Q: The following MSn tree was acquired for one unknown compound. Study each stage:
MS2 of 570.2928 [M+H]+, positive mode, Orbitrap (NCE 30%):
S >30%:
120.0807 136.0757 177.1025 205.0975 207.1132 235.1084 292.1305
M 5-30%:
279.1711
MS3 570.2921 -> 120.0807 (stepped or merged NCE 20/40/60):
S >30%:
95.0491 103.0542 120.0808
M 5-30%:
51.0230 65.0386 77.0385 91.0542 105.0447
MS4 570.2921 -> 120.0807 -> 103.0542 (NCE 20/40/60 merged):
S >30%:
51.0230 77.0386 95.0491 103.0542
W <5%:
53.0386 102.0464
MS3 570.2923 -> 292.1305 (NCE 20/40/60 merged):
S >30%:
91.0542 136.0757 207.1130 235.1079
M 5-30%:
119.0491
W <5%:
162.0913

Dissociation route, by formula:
C29H40N5O7+ -(C21H30N4O7)-> C8H10N+ -(H3N)-> C8H7+
C29H40N5O7+ -(C15H22N2O3)-> C14H18N3O4+
Q: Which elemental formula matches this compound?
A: C29H39N5O7
Q: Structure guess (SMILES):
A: CC(C)CC(NC(=O)C(Cc1ccccc1)NC(=O)CNC(=O)C(C)NC(=O)C(N)Cc1ccc(O)cc1)C(=O)O
Q: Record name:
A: DADLE
